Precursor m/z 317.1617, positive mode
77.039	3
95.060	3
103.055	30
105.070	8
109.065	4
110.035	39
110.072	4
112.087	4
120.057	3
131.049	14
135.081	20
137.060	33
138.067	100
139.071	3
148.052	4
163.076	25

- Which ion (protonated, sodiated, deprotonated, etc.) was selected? [M+H]+
- Formulas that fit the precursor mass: C16H20N4O3 (+2.8 ppm), C14H22F2N4S (+3.5 ppm), C13H21F5N2O (-9.4 ppm); 36 CHNOPSFCl formulas within 10 ppm
- Suggest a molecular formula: C16H20N4O3
- Groups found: methoxy, urea, benzene ring, pyrazole
- Can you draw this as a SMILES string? CCn1cc(NC(=O)NC2COc3c(cccc3OC)C2)cn1
- Name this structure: 3-(1-ethyl-1H-pyrazol-4-yl)-1-(8-methoxy-3,4-dihydro-2H-1-benzopyran-3-yl)urea
- Instrument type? Bruker timsTOF Pro 2
- Energy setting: 40 eV
